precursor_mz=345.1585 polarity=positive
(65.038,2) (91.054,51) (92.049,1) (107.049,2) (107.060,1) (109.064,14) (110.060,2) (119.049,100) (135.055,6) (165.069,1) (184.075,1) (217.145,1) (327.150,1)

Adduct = [M+H]+
Candidate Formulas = C17H20F4N2O (+0.1 ppm), C16H31Cl2FS (+1.4 ppm), C19H24ClF3 (-1.9 ppm), C15H30Cl2O4 (-2.6 ppm), C22H20N2O2 (-3.6 ppm); 30 CHNOPSFCl formulas within 5 ppm
Formula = C22H20N2O2
Groups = amide, benzene ring
Smiles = Cc1ccccc1C(=O)Nc1cccc(NC(=O)Cc2ccccc2)c1
Instrument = Orbitrap ID-X
Collision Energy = 60% (normalized)
